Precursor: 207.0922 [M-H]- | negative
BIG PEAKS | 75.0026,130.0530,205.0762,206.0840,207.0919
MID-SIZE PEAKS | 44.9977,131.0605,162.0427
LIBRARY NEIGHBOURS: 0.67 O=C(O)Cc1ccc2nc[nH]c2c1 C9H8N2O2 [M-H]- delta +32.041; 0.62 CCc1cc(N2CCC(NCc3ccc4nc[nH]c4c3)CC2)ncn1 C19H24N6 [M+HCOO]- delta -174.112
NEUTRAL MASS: 208.1000
FORMULA: C14H12N2
FRAGMENTS: 131.0605 C8H7N2-; 130.0530 C8H6N2-
CLASS: Organoheterocyclic compounds / Benzimidazoles
SMILES: c1ccc(Cc2nc3ccccc3[nH]2)cc1
NAME: Bendazol
REPORTED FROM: Illicium verum
INSTRUMENT: Orbitrap ID-X
COLLISION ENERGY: NCE 60
